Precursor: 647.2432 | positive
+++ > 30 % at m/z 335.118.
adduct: [2M+Na]+
formula: C18H17FN2O2
instrument: Bruker timsTOF Pro 2
collision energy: 60 eV
ccs: 245.7
